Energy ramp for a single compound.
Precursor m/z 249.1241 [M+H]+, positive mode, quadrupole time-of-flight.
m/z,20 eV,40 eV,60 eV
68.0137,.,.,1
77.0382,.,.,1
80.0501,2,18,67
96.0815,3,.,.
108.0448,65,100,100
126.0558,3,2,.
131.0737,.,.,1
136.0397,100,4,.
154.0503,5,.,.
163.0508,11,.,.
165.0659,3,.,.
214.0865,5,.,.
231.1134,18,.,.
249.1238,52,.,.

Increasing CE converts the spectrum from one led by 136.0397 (C7H6NO2+) to one led by 108.0448 (C6H6NO+).
fragments	231.1134 C13H15N2O2+, 163.0508 C8H7N2O2+, 136.0397 C7H6NO2+, 108.0448 C6H6NO+, 80.0501 C5H6N+
formula	C13H16N2O3
name	6-(3-cyclopropyl-3-hydroxyazetidine-1-carbonyl)-4-methylpyridin-2-ol
smiles	Cc1cc(O)nc(C(=O)N2CC(O)(C3CC3)C2)c1
